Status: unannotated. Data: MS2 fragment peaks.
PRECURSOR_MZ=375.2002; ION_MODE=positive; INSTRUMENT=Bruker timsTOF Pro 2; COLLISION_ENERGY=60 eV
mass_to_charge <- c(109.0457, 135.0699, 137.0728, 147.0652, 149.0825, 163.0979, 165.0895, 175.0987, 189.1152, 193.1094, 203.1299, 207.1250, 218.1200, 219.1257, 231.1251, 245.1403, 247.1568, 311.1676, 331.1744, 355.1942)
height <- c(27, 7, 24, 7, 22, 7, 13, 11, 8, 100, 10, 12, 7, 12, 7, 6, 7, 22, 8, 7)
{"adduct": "[M+H]+", "formula": "C20H24F2N4O", "groups": "aniline nitrogen, benzene ring, piperidine, morpholine, pyrimidine, aryl fluoride", "smiles": "Fc1ccccc1C(F)C1CCN(c2cc(N3CCOCC3)ncn2)CC1"}
